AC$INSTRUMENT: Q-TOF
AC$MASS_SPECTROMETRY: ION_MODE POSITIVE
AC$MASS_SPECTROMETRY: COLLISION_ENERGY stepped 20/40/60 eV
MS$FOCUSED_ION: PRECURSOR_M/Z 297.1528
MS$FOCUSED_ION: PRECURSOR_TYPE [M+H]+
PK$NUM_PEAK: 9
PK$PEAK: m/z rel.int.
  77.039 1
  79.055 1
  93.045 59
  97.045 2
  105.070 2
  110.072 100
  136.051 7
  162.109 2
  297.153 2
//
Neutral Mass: 296.1449
Precursor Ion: C14H19F2N4O+
Fragments: 136.051 C6H6N3O+; 93.045 C5H5N2+
Formula: C14H18F2N4O
Rdbe: 7
Groups: urea
Smiles: C1CC2(CCC1NC(=O)NCc1cnccn1)CC2(F)F
